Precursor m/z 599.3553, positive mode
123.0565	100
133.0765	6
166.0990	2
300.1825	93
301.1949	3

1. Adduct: [2M+H]+
2. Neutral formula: C16H21N5O
3. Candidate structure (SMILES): c1cc(CN2CCN(C(=O)c3cn(C)nc3C)CC2)ccn1
4. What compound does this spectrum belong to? 1-(1,3-dimethyl-1H-pyrazole-4-carbonyl)-4-[(pyridin-4-yl)methyl]piperazine
5. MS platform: Bruker timsTOF Pro 2
6. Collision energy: stepped 20/40/60 eV
7. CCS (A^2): 274.1
